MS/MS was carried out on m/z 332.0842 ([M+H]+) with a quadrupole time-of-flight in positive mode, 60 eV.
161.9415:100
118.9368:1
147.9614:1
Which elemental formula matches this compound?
C13H18ClN3O3S
Can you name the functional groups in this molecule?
amide, lactam, aryl chloride
Top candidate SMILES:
CC(C)CC1C(=O)NCCCN1C(=O)c1snc(O)c1Cl
